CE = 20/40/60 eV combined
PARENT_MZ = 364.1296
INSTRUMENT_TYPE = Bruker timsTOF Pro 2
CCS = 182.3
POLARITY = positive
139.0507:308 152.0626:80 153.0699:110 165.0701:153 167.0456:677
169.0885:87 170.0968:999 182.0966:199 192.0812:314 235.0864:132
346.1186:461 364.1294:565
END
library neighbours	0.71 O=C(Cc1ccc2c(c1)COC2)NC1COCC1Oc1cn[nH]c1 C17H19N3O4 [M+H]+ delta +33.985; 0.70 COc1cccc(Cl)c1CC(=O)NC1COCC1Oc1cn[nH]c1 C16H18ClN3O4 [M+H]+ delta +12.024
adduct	[M+H]+
candidate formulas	C20H17N3O4 (+1.1 ppm), C12H21N5O6S (+2.9 ppm), C11H20F3N3O7 (-8.3 ppm); 98 CHNOPSFCl formulas within 10 ppm
formula	C20H17N3O4
neutral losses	H2O (water) to 346.1186
groups	amide, imide, urea, benzene ring
smiles	O=C(CN1C(=O)C(=O)N(C2CC2)C1=O)Nc1ccccc1-c1ccccc1
